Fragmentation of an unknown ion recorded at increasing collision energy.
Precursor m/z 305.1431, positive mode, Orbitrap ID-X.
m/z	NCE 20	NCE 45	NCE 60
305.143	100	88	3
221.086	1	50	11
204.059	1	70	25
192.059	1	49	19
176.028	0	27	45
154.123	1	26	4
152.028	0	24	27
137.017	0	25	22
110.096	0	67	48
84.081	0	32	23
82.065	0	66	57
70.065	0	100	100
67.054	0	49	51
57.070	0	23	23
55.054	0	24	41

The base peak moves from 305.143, C15H21N4OS+, at the lowest energy to 70.065, C4H8N+, at the highest.
Adduct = [M+H]+
Fragments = 221.086 C10H13N4S+, 204.059 C10H10N3S+, 192.059 C9H10N3S+, 176.028 C8H6N3S+, 154.123 C9H16NO+, 152.028 C6H6N3S+, 137.017 C6H5N2S+, 110.096 C7H12N+
Formula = C15H20N4OS
Smiles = c1cc2sc(NC3CCN(C4CCOCC4)C3)nc2cn1
